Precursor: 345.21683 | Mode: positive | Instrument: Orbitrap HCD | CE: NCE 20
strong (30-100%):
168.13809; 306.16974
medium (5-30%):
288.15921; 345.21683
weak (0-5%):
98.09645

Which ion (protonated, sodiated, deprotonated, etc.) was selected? [M+H]+. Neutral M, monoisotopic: 344.2100. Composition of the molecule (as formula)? C20H28N2O3. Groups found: amide, benzene ring, piperidine. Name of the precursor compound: 4-[(1-BUTANOYLPIPERIDIN-3-YL)METHOXY]-N-CYCLOPROPYLBENZAMIDE. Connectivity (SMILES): CCCC(=O)N1CCCC(COc2ccc(C(=O)NC3CC3)cc2)C1.
